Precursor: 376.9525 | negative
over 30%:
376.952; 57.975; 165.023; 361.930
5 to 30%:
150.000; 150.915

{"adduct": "[M-H]-", "formula": "C14H11BrN4S2", "smiles": "CSc1cnc(Nc2nc(-c3ccc(Br)cc3)cs2)nc1", "instrument": "Orbitrap ID-X", "collision_energy": "merged NCE 20/45/60"}
